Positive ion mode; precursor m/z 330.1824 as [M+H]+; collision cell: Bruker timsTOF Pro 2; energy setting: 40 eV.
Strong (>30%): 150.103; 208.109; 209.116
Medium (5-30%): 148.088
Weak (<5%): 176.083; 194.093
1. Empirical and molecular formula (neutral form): C18H23N3O3
2. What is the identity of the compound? methyl 3-[1-(2,3-dimethylphenoxy)ethyl]-5H,6H,7H,8H-[1,2,4]triazolo[4,3-a]pyridine-7-carboxylate
3. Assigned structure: COC(=O)C1CCn2c(nnc2C(C)Oc2cccc(C)c2C)C1
